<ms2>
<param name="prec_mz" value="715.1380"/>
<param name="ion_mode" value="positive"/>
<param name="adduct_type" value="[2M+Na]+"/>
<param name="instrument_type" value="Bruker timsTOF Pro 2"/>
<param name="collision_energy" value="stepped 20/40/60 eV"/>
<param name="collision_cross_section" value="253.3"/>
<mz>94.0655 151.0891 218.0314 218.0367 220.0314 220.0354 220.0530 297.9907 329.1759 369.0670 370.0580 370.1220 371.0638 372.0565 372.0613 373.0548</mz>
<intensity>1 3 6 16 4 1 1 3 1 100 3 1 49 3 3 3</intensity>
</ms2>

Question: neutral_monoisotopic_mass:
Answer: 346.0754
Question: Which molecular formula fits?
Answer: C14H19ClN2O4S
Question: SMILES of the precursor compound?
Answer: O=C(O)C(CNS(=O)(=O)N1CCCC1)Cc1cccc(Cl)c1
